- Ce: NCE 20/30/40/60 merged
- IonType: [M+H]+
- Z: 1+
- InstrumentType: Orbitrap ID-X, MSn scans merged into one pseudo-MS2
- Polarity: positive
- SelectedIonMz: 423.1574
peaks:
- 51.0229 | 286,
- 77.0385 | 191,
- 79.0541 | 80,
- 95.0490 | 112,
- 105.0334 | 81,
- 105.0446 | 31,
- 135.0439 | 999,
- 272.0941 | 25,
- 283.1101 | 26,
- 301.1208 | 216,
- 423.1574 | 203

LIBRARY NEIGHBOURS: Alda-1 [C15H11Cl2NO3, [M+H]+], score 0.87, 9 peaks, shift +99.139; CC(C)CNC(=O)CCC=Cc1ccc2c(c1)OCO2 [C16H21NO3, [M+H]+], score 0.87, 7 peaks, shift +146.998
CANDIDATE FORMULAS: C19H21F3N6S (+0.2 ppm), C21H19FN6O3 (-0.3 ppm), C15H24ClF5N4O2 (-1.6 ppm); 100 CHNOPSFCl formulas within 5 ppm
FORMULA: C21H19FN6O3
FRAGMENTS: 301.1208 C14H14FN6O+; 135.0439 C8H7O2+; 77.0385 C6H5+
DIAGNOSTIC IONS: 135.0439 = methylenedioxybenzyl or methoxybenzoyl, 77.0385 = phenyl
SMILES: c1(F)ccc(-n2ncc3c(NCCO)nc(NCc4ccc5c(c4)OCO5)nc32)cc1
